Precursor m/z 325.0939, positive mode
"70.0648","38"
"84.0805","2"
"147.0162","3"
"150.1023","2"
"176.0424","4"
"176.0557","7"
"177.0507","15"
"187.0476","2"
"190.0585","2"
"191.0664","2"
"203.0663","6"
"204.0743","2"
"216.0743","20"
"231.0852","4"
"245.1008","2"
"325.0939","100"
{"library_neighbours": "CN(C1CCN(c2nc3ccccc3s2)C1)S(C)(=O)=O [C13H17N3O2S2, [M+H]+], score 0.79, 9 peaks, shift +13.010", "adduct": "[M+H]+", "candidate_formulas": "C13H21FO4S2 (+0.3 ppm), C11H15F3N4O2S (-0.5 ppm), C14H17FN4S2 (-3.8 ppm); 36 CHNOPSFCl formulas within 5 ppm", "formula": "C11H15F3N4O2S", "fragments": "231.0852 C9H10F3N4+; 216.0743 C9H9F3N3+; 176.0424 C6H5F3N3+; 70.0648 C4H8N+", "groups": "sulfonamide, pyrrolidine, pyrimidine, trifluoromethyl", "smiles": "CN(C1CCN(c2cc(C(F)(F)F)ncn2)C1)S(C)(=O)=O", "instrument": "Orbitrap ID-X", "collision_energy": "NCE 20/45/60 merged"}
